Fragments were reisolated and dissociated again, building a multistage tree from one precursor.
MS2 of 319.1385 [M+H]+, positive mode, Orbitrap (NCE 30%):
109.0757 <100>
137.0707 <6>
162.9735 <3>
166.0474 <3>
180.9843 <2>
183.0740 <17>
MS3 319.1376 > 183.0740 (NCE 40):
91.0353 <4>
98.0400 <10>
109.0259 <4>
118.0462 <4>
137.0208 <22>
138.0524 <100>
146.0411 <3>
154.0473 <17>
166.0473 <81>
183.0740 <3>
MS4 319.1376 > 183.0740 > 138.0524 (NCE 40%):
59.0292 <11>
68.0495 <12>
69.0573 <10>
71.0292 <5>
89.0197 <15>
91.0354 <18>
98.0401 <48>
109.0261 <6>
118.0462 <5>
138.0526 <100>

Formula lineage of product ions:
C13H18F3N4O2+ -(C7H8N2O)-> C6H10F3N2O+ -(CH3NO)-> C5H7F3N+
FORMULA	C13H17F3N4O2
SMILES	CC(C(=O)N1CC(C(N)=O)C(C(F)(F)F)C1)c1cnn(C)c1
